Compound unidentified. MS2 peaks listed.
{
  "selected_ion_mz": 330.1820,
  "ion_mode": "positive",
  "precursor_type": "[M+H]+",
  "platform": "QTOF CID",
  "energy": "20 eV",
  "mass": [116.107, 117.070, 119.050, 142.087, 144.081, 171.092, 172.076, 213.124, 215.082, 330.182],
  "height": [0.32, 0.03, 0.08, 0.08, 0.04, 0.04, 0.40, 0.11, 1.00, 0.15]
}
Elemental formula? C18H23N3O3. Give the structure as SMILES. Cc1ccc(-c2nc(CNC(=O)N3CC(C)OC(C)C3)co2)cc1.
